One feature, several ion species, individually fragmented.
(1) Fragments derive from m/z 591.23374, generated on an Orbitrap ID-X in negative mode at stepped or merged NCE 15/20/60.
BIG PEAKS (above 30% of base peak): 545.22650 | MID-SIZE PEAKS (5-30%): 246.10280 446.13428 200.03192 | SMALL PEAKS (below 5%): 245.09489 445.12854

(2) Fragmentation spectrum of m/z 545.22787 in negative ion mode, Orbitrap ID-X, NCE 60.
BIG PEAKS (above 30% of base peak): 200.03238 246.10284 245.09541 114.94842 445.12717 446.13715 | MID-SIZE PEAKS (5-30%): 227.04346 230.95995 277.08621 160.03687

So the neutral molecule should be 546.2355 from 591.23374 as [M+HCOO]-; 546.2351 from 545.22787 as [M-H]-.
formula: C30H29F3N6O
fragments: from the [M+HCOO]- precursor, 545.22650 C30H28F3N6O-; 246.10280 C16H12N3-
smiles: CCc1ccc(C(=O)Nc2cc(CN3CCN(C)CC3)cc(C(F)(F)F)c2)cc1C#Cc1cnc2ccnn2c1
